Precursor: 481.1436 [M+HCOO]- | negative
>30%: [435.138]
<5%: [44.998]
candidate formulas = C24H24N2O4S (-0.6 ppm), C11H23F3N8O5S (-2.3 ppm), C18H30Cl2N4O2S (-2.9 ppm), C15H24F4N2O8 (-3.4 ppm), C29H21FO3 (-4.8 ppm); 126 CHNOPSFCl formulas within 5 ppm
formula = C24H24N2O4S
neutral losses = CH2O2 (formic acid from the adduct) to 435.138
groups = amide; phenol; methoxy; benzene ring; piperazine; thiophene
smiles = c1ccc(C(=O)N2CCN(C(=O)c3cc(-c4ccc(OC)cc4)c(C)s3)CC2)cc1O
instrument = Orbitrap ID-X
collision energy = NCE 15%
